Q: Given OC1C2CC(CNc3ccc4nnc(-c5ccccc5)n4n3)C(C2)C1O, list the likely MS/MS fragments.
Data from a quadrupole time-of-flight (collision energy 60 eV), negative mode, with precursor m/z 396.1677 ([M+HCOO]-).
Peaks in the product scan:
major (30-100%) | 195.068 [C11H7N4-] 210.079 [C11H8N5-]
moderate (5-30%) | 116.051 140.050 167.061 168.057 170.072 183.067
minor (0-5%) | 157.064
CCS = 194.3
